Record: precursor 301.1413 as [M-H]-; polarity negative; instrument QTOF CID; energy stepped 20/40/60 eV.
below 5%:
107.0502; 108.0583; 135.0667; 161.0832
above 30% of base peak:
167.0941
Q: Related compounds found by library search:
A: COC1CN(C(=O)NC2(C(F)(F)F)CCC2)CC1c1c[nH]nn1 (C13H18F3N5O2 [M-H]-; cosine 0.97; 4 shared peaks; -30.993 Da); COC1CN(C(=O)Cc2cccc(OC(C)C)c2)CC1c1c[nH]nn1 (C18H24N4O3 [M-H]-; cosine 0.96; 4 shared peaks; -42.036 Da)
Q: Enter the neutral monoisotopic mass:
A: 302.1491
Q: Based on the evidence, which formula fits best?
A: C14H18N6O2
Q: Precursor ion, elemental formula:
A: C14H17N6O2-
Q: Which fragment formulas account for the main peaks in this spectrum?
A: 167.0941 C7H11N4O-; 135.0667 C6H7N4-
Q: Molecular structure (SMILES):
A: COC1CN(C(=O)Nc2ccnc(C)c2)CC1c1c[nH]nn1
